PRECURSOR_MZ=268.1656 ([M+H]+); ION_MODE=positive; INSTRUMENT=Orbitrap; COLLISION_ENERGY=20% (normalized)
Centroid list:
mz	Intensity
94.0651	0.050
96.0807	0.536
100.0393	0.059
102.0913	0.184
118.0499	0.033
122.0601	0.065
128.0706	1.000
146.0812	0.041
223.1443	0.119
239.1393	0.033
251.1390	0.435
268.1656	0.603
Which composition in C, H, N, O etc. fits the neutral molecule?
C13H21N3O3
Common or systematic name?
1-{7-amino-5-azaspiro[2.4]heptan-5-yl}-2-[(3R)-3-methoxypyrrolidin-1-yl]ethane-1,2-dione
Identify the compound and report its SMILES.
COC1CCN(C(=O)C(=O)N2CC(N)C3(CC3)C2)C1
